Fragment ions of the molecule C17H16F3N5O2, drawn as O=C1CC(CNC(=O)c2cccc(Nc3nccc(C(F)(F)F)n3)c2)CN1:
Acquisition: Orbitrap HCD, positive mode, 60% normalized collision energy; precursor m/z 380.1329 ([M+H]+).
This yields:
<productMz>169.0635 188.0619 198.0462 218.0524 238.0586 256.0692 266.0535</productMz>
<intensity>4 7 5 22 100 3 8</intensity>
